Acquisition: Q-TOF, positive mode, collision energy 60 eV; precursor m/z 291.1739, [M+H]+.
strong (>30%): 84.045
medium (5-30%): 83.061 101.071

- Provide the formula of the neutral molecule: C13H26N2O3S
- Structure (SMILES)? CC(C)(C)CS(=O)(=O)NC1CC(=O)N(C(C)(C)C)C1
- Identify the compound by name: N-(1-tert-butyl-5-oxopyrrolidin-3-yl)-2,2-dimethylpropane-1-sulfonamide
